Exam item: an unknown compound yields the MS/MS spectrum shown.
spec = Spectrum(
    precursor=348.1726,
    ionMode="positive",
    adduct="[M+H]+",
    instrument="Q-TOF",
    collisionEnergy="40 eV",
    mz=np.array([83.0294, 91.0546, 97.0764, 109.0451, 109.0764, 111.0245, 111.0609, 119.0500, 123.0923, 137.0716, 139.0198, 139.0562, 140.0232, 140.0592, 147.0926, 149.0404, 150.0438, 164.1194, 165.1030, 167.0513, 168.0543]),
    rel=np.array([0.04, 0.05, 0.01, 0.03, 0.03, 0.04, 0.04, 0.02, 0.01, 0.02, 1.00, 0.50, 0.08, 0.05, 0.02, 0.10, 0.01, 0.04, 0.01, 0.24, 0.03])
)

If [M+H]+ is correct, the neutral compound is 348.1726 - 1.0073 = 347.1653 Da.
A 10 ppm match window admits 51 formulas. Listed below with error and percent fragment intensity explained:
C15H23F2N3O4 -1.0 ppm, 96%
C18H22FN3O3 +2.3 ppm, 100%
C11H19F2N9O2 +6.8 ppm, 97%
Fragment-based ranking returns C18H22FN3O3; error = +2.3 ppm, RDBE = 9.
Breaking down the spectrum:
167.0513 C9H8FO2+, loss of C9H15N3O
149.0404 C9H6FO+, loss of C9H17N3O2
139.0562 C8H8FO+, loss of C10H15N3O2
139.0198 C7H4FO2+, loss of C11H19N3O
91.0546 C7H7+, loss of C11H16FN3O3
For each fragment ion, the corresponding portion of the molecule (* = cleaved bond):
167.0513 *C(=O)c1cccc(F)c1OCC
139.0562 *c1cccc(F)c1OCC
139.0198 *Oc1c(F)cccc1C(*)=O
Record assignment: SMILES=CCOc1c(F)cccc1C(=O)NC1CCOC1c1cnn(C)c1C; formula=C18H22FN3O3
